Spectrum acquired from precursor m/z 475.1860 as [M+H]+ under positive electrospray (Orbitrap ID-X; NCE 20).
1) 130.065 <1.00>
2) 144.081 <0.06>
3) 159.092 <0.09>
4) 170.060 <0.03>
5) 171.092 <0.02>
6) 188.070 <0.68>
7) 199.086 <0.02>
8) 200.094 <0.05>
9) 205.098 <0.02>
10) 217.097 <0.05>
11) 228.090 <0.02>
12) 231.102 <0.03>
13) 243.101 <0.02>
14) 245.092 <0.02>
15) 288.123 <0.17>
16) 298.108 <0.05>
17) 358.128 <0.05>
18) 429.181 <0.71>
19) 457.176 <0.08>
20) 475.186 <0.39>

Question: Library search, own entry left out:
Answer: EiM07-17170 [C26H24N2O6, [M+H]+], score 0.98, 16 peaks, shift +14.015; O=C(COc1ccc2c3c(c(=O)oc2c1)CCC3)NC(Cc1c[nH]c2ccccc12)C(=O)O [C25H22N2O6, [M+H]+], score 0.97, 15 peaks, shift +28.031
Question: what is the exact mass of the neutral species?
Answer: 474.1791
Question: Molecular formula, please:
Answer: C27H26N2O6
Question: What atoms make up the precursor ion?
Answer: C27H27N2O6+
Question: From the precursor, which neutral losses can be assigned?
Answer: CH2O2 (formic acid (or H2O + CO)) to 429.181
Question: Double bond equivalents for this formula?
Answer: 16
Question: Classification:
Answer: Organic acids and derivatives > Carboxylic acids and derivatives
Question: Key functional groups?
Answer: carboxylic acid; amide; benzene ring; indole
Question: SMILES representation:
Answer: Cc1c(OCC(=O)NC(Cc2c[nH]c3ccccc23)C(=O)O)ccc2c3c(c(=O)oc12)CCCC3
Question: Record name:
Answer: EiM07-17243
